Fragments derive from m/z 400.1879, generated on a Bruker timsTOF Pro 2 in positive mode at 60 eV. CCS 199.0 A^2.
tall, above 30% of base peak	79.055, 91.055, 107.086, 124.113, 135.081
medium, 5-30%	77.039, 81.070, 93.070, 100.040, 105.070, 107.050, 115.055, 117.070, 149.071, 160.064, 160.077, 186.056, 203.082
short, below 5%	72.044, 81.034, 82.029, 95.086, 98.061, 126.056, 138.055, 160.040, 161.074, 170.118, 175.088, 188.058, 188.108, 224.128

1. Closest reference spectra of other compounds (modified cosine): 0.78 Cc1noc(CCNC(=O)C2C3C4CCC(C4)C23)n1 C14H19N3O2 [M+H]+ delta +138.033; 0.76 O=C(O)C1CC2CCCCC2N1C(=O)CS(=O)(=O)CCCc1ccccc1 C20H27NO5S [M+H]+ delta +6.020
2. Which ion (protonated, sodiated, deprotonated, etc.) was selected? [M+H]+
3. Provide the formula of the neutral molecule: C21H25N3O5
4. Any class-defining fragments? 77.039 = phenyl
5. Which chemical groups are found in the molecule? carboxylic acid; amide; methoxy; benzene ring; pyrrolidine
6. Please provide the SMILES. O=C(CCc1nc(-c2ccc(OC)cc2)no1)N1C(C(=O)O)CC2CCCCC21
